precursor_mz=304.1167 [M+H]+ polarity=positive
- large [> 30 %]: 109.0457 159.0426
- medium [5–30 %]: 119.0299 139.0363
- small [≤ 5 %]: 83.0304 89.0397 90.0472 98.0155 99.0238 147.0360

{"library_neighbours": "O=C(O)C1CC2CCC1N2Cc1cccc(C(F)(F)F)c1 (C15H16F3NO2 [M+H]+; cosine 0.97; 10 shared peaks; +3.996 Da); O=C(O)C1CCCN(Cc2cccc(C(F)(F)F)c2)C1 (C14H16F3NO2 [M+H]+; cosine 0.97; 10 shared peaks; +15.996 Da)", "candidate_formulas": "C11H17F4NO4 (+0.2 ppm), C10H18N5O4P (-0.7 ppm), C9H14FN7O4 (+1.0 ppm), C14H16F3NO3 (+3.9 ppm), C13H18FNO6 (-7.9 ppm); 42 CHNOPSFCl formulas within 10 ppm", "formula": "C14H16F3NO3", "fragments": "159.0426 C8H6F3+", "rdbe": "6", "smiles": "c1c(CN(C)C(=O)C(C)(C)C(=O)O)cccc1C(F)(F)F", "instrument": "Bruker timsTOF Pro 2", "collision_energy": "60 eV"}
